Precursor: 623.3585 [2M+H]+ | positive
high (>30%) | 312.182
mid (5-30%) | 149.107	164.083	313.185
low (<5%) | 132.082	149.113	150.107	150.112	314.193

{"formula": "C17H21N5O", "fragments": "312.182 C17H22N5O+, 164.083 C8H10N3O+, 149.107 C9H13N2+", "groups": "urea, pyridine, pyrrolidine, pyrazole", "smiles": "Cn1cc(NC(=O)N2CCCC2c2cccnc2)c(C2CC2)n1", "name": "N-(3-cyclopropyl-1-methyl-1H-pyrazol-4-yl)-2-(pyridin-3-yl)pyrrolidine-1-carboxamide", "instrument": "Bruker timsTOF Pro 2", "collision_energy": "40 eV", "ccs": "238.7"}
